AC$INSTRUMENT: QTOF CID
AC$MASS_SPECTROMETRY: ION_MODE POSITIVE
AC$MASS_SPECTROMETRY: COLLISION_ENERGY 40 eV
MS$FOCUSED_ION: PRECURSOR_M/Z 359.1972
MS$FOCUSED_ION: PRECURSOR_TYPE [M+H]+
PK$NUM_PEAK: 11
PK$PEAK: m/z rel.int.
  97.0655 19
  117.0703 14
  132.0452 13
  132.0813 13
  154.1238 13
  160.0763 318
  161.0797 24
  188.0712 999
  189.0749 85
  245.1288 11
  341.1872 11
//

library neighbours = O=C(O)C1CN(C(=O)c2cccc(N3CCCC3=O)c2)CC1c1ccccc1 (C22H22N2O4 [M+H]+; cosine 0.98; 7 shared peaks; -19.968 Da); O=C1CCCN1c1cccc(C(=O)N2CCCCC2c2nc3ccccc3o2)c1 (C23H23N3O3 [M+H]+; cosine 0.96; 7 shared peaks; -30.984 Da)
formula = C20H26N2O4
fragments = 188.0712 C11H10NO2+, 160.0763 C10H10NO+
smiles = CC1CN(C(=O)c2cccc(N3CCCC3=O)c2)CC2(CCOCC2)O1
name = 1-(3-{2-methyl-1,9-dioxa-4-azaspiro[5.5]undecane-4-carbonyl}phenyl)pyrrolidin-2-one
